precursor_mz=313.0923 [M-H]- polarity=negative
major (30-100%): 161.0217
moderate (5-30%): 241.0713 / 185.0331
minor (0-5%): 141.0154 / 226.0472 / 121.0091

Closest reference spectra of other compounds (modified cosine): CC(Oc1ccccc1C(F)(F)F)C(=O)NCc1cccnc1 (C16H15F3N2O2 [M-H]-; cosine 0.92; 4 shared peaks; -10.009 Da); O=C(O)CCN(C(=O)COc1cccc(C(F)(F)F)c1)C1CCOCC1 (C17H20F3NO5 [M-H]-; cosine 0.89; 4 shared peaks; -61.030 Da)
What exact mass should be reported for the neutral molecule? 314.0991
Formula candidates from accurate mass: C13H13F3N4O2 (+1.6 ppm), C16H12F2N4O (+5.3 ppm), C13H16F2N4OS (-5.5 ppm), C7H15F5N4O4 (-5.6 ppm), C10H22N2O5S2 (+8.2 ppm); 54 CHNOPSFCl formulas within 10 ppm
Neutral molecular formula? C13H13F3N4O2
Give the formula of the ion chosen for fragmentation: C13H12F3N4O2-
SMILES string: CC(Oc1ccc(C(F)(F)F)cc1)C(=O)Nc1nncn1C
Which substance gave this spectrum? N-(4-methyl-4H-1,2,4-triazol-3-yl)-2-[4-(trifluoromethyl)phenoxy]propanamide
MS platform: Bruker timsTOF Pro 2
Collision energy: 40 eV
CCS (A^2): 169.8
